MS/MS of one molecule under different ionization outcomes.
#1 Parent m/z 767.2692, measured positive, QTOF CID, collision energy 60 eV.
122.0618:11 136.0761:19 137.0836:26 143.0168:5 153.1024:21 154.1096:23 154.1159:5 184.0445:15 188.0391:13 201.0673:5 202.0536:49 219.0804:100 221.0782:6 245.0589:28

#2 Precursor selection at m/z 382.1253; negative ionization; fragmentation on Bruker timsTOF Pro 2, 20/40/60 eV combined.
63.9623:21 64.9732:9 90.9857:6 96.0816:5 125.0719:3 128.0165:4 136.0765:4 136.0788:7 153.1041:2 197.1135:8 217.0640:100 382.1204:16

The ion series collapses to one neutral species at 383.1310 from 767.2692 as [2M+H]+, 383.1326 from 382.1253 as [M-H]-.
Formula	C17H22FN3O4S
Fragments	from the [M-H]- precursor, 136.0765 C8H10NO-, 128.0165 C5H6NOS-, 96.0816 C6H10N-, 90.9857 C2H3O2S-, 63.9623 O2S-
Smiles	CNC(=O)C1CCS(=O)(=O)C12CN(C(=O)NCCc1cccc(F)c1)C2
